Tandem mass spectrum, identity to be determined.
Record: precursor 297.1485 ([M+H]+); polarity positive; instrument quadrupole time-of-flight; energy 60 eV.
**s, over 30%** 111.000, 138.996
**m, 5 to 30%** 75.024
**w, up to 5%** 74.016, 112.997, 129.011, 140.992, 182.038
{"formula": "C14H21ClN4O", "smiles": "CC(C)CNC(N)=NCCNC(=O)c1ccc(Cl)cc1", "name": "N-[2-({amino[(2-methylpropyl)amino]methylidene}amino)ethyl]-4-chlorobenzamide"}
